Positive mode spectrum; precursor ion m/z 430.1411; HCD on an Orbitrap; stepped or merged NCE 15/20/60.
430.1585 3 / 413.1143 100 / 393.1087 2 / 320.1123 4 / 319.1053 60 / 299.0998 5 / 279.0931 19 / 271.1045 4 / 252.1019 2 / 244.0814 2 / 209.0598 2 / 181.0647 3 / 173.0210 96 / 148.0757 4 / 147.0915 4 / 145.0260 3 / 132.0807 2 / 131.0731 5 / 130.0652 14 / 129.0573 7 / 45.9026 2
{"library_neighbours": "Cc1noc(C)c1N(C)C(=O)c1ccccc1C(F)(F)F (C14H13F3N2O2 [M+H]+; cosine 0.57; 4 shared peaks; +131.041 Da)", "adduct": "[M+NH4]+", "candidate_formulas": "C9H24Cl2FN8O3P (+0.6 ppm), C19H19F3N2O3S (+1.0 ppm), C12H26ClFN2O8S (-2.3 ppm), C15H18FN6O5P (+3.0 ppm), C20H22ClFO6 (-3.9 ppm); 120 CHNOPSFCl formulas within 5 ppm", "formula": "C19H19F3N2O3S", "rdbe": "10", "groups": "amide, aniline nitrogen, sulfonamide, benzene ring, trifluoromethyl", "smiles": "O=S(=O)(CC)N1CCCc2cc(NC(=O)c3ccccc3C(F)(F)F)ccc21"}
